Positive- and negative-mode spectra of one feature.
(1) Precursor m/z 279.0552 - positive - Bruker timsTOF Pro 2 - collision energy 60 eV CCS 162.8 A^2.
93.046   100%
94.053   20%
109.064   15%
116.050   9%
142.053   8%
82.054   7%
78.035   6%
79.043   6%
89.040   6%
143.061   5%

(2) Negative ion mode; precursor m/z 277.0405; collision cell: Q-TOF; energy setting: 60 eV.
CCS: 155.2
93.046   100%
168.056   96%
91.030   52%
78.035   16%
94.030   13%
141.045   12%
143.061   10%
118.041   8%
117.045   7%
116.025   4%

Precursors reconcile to 278.0479 from 279.0552 as [M+H]+, 278.0478 from 277.0405 as [M-H]-.
Formula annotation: C11H10N4O3S
Can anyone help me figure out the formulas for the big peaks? from the [M+H]+ precursor, 94.053 C5H6N2+; 93.046 C5H5N2+; 79.043 C5H5N+; 78.035 C5H4N+
Structure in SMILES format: NC(=O)c1ccncc1NS(=O)(=O)c1cccnc1
